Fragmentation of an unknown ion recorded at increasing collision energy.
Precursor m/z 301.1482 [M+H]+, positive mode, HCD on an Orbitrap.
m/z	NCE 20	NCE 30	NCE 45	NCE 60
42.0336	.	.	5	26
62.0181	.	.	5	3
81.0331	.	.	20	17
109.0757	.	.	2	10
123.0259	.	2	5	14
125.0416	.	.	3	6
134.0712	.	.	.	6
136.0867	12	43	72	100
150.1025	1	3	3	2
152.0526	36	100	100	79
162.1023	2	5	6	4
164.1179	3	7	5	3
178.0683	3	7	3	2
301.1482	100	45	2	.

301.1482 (C16H21N4S+) dominates at low energy and 136.0867 (C7H10N3+) at high energy.
Formula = C16H20N4S
Smiles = Cc1ncnc(N2CC(N3CCc4sccc4C3)C2)c1C
